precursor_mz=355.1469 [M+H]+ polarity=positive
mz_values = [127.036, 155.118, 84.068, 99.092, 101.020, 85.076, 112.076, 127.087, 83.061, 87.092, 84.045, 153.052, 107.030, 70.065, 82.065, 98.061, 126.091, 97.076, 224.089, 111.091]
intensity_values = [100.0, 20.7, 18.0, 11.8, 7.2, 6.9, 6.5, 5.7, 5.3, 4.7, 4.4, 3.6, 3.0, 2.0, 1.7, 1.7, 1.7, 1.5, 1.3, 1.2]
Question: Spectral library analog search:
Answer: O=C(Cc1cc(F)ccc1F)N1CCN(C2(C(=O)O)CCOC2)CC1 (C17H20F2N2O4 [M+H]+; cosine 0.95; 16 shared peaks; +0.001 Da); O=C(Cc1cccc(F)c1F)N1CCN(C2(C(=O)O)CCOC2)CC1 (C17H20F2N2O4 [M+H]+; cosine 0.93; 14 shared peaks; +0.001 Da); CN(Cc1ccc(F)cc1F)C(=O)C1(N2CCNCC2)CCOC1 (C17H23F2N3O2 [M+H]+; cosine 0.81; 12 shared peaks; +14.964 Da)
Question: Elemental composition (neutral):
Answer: C17H20F2N2O4
Question: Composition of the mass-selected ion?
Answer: C17H21F2N2O4+
Question: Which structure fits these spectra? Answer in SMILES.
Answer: O=C(Cc1ccc(F)c(F)c1)N1CCN(C2(C(=O)O)CCOC2)CC1
Question: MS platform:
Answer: Bruker timsTOF Pro 2
Question: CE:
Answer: 60 eV
Question: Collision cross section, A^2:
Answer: 173.7
